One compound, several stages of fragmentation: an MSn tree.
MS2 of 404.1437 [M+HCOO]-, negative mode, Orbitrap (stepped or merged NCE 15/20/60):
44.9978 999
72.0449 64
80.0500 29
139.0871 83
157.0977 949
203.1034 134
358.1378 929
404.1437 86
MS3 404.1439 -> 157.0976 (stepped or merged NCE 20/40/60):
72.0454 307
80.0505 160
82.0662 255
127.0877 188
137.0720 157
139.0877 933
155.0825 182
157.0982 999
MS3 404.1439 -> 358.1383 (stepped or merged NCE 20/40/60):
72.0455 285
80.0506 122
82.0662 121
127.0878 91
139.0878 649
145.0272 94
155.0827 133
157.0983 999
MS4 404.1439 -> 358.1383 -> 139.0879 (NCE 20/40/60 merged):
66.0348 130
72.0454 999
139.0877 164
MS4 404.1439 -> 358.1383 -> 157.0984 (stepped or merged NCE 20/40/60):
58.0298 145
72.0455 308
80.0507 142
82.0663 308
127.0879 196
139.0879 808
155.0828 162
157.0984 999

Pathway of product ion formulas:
C17H21F3N3O5- -(C10H8F3NO3)-> C7H13N2O2-
C17H21F3N3O5- -(CH2O2)-> C16H19F3N3O3- -(C9H8F3NO2)-> C7H11N2O-
C17H21F3N3O5- -(CH2O2)-> C16H19F3N3O3- -(C9H6F3NO)-> C7H13N2O2-
Q: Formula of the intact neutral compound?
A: C16H20F3N3O3
Q: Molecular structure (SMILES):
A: CNC(=O)CC1CN(C(=O)NCc2cccc(C(F)(F)F)c2)CC1O
